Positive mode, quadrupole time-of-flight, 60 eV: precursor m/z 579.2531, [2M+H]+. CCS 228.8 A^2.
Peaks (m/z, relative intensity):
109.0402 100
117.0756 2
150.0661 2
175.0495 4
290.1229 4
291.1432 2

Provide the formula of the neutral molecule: C15H16FN3O2. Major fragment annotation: 175.0495 C9H7N2O2+; 109.0402 C5H5N2O+. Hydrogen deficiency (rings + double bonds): 9. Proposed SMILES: Cn1cc(C(=O)N2CC(O)CC2c2ccc(F)cc2)cn1.
